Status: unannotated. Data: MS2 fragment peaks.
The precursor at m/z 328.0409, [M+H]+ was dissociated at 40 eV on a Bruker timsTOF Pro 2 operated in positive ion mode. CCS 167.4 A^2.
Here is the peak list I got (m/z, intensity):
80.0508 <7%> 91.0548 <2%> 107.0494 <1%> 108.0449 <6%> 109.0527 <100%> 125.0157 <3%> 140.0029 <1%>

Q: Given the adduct [M+H]+, what is the neutral mass? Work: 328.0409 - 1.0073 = 327.0336 Da.
Of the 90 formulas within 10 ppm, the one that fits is C14H14ClNO4S (+1.3 ppm, RDBE 8).
Working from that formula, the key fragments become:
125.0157 C7H6Cl+, loss of C7H9NO4S; chlorobenzyl
109.0527 C6H7NO+, loss of C8H8ClO3S
108.0449 C6H6NO+, loss of C8H9ClO3S
80.0508 C5H6N+, loss of C9H9ClO4S
Fragment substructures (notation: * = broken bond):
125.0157 *c1cc(C)c(Cl)cc1*
109.0527 *Nc1ccccc1O
108.0449 *Nc1ccccc1O
It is 5-chloro-N-(2-hydroxyphenyl)-2-methoxy-4-methylbenzene-1-sulfonamide, C14H14ClNO4S; SMILES string COc1cc(C)c(Cl)cc1S(=O)(=O)Nc1ccccc1O.
